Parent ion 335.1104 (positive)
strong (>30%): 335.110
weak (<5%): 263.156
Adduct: [M+H]+. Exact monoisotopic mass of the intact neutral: 334.1030. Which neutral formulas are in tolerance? C13H26Cl2FO2P (-0.1 ppm), C19H12F2N4 (+0.4 ppm), C15H21Cl2FN2O (+4.9 ppm); 41 CHNOPSFCl formulas within 5 ppm. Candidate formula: C19H12F2N4. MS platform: Orbitrap ID-X. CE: NCE 20%.
